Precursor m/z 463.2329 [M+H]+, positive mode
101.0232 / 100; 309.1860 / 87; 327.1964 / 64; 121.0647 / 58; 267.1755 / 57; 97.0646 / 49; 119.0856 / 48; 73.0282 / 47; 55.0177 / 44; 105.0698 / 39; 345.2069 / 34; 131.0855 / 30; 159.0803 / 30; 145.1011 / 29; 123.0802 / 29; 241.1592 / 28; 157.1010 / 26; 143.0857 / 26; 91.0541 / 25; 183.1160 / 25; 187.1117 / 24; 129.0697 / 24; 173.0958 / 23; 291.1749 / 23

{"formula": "C25H34O8", "rdbe": "9", "name": "hydrocortisone hemisuccinate", "smiles": "C(=O)(COC(=O)CCC(=O)O)C1(O)CCC2C3CCC4=CC(=O)CCC4(C)C3C(O)CC21C", "instrument": "Orbitrap ID-X", "collision_energy": "merged NCE 20/30/60"}
